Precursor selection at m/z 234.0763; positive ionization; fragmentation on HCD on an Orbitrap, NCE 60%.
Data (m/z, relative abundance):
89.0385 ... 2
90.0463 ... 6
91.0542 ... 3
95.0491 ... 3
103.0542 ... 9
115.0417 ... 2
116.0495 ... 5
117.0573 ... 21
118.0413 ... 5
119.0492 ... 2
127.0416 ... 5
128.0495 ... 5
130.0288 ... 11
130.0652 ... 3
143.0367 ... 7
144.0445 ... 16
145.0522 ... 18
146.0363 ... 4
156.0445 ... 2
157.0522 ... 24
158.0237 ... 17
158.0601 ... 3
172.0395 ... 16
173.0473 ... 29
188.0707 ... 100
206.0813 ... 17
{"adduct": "[M+H]+", "formula": "C12H11NO4", "smiles": "COc1cc2ccc(C(=O)O)nc2cc1OC"}
